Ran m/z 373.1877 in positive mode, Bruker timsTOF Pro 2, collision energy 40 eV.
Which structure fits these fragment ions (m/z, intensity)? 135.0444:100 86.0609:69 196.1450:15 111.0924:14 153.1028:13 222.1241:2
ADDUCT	[M+H]+
FORMULA	C19H24N4O4
SMILES	Cc1nn(C)c(C)c1C1COCCN1C(=O)NCc1ccc2c(c1)OCO2
